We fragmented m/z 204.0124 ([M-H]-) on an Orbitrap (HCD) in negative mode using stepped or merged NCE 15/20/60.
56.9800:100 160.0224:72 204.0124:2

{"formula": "C10H7NO2S", "smiles": "O=C(O)c1cc(-c2ccccc2)ns1"}
